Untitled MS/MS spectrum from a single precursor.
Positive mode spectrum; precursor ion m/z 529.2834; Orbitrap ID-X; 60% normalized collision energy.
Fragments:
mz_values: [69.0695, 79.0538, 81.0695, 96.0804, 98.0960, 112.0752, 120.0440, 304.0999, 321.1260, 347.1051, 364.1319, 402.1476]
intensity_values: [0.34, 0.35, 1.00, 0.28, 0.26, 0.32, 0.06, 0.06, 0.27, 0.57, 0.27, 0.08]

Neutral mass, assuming [M+H]+: 529.2834 - 1.0073 = 528.2761 Da.
formula_candidates=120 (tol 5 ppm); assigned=C29H33FN8O; error=0.0 ppm; rdbe=17
So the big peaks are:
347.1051 C18H12FN6O+, loss of C11H22N2
321.1260 C17H14FN6+, loss of C12H20N2O
112.0752 C6H10NO+, loss of C23H24FN7
96.0804 C6H10N+, loss of C23H24FN7O
81.0695 C6H9+, loss of C23H25FN8O
79.0538 C6H7+, loss of C23H27FN8O
69.0695 C5H9+, loss of C24H25FN8O
Bond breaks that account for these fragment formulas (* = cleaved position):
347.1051 *Nc1nc(Nc2ccc(C(*)=O)cc2)c2ncn(-c3cccc(F)c3)c2n1
112.0752 *C(=O)N1CCCCC1
96.0804 *C1CCC(N)CC1
81.0695 *C1CCC(*)CC1
Answer: Purfalcamine; C29H33FN8O; NC1CCC(Nc2nc(Nc3ccc(C(=O)N4CCCCC4)cc3)c3ncn(-c4cccc(F)c4)c3n2)CC1
